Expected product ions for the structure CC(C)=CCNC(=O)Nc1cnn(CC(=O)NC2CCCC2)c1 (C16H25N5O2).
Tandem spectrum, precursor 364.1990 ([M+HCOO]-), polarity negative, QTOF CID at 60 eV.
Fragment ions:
strong (over 30%) at m/z 81.0339 94.0420.
medium (5 to 30%) at m/z 126.0928 96.0583 95.0238 207.1238.
weak (up to 5%) at m/z 92.0257 108.0815.
